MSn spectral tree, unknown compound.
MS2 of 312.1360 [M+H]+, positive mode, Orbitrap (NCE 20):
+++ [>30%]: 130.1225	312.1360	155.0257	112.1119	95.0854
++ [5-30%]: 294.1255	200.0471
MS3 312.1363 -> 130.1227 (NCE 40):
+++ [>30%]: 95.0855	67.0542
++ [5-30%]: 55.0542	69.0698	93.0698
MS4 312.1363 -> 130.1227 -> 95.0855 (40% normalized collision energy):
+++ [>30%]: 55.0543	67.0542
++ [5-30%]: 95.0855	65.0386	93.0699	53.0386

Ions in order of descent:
C16H23ClNO3+ -(C9H7ClO2)-> C7H16NO+ -(H5NO)-> C7H11+
FORMULA: C16H22ClNO3
SMILES: COc1ccc(Cl)cc1CC(=O)NC1CCCCC1CO
